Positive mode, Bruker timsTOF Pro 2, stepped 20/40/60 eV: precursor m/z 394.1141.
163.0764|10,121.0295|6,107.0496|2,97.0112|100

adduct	[M+H]+
candidate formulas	C19H23NO4S2 (-0.1 ppm), C18H19NO9 (+2.1 ppm), C13H28ClNO6S2 (+5.5 ppm), C14H15N7O7 (+9.0 ppm), C12H17F2N7O4S (+9.5 ppm); 148 CHNOPSFCl formulas within 10 ppm
formula	C19H23NO4S2
smiles	CCCOc1ccccc1C(=O)N(Cc1cccs1)C1CCS(=O)(=O)C1
